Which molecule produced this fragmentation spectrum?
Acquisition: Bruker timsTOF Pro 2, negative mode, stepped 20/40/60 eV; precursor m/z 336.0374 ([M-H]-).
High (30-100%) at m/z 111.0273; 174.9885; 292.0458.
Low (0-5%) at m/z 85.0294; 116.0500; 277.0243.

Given [M-H]-, one obtains M = 336.0374 + 1.0073 = 337.0447 Da.
Even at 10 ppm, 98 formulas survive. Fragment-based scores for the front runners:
C7H8F5N5O5 +0.3 ppm, 100%
C15H15NO4S2 +1.3 ppm, 100%
C12H8FN5O6 -3.5 ppm, 100%
C10H7F4N5O4 +3.7 ppm, 100%
Equal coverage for C15H15NO4S2 and C7H8F5N5O5 in the MS/MS; the formula we report is C15H15NO4S2 (+1.3 ppm, RDBE 9).
Identify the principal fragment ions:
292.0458 C14H14NO2S2-, loss of carbon dioxide (CO2)
174.9885 C6H7O2S2-, loss of C9H7NO2
116.0500 C8H6N-, loss of C7H8O4S2
111.0273 C6H7S-, loss of C9H7NO4S
Record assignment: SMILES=CCc1ccc(S(=O)(=O)N2CC(C(=O)O)c3ccccc32)s1; formula=C15H15NO4S2
